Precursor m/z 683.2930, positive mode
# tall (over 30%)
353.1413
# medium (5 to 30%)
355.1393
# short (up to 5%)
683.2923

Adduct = [2M+Na]+
Formula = C17H22N4OS
Smiles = S(CN1CCCCC1=O)c1nnc(-c2ccc(C)cc2)n1CC
Instrument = Bruker timsTOF Pro 2
Collision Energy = 20/40/60 eV combined
Ccs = 265.0
